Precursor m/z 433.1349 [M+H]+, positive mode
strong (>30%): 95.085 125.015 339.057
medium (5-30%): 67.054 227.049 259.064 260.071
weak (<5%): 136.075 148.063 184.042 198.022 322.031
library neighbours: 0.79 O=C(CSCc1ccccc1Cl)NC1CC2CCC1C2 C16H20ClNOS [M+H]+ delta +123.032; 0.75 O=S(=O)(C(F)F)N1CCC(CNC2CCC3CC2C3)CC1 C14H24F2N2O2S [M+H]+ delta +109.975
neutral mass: 432.1274
formula: C22H25ClN2O3S
smiles: CS(=O)(=O)N(Cc1ccccc1Cl)c1ccc(C(=O)NC2CC3CCC2C3)cc1
name: N-bicyclo[2.2.1]hept-2-yl-4-[(2-chlorobenzyl)(methylsulfonyl)amino]benzamide
instrument: Orbitrap ID-X
collision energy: 45% (normalized)
